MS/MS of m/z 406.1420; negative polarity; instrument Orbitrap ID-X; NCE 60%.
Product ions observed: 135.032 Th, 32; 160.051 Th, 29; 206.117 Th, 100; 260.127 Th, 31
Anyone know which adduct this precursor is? [M+Cl]-. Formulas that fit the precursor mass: C21H25NO5 (-1.8 ppm), C15H34NO3PS2 (+2.2 ppm), C14H30NO8P (+4.6 ppm); 31 CHNOPSFCl formulas within 5 ppm. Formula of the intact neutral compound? C21H25NO5. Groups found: ester; lactone; amide; benzene ring. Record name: pentyl 4-{[(2-oxohexahydro-2H-3,5-methanocyclopenta[b]furan-7-yl)carbonyl]amino}benzoate. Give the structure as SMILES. CCCCCOC(=O)c1ccc(NC(=O)C2C3CC4OC(=O)C2C4C3)cc1.
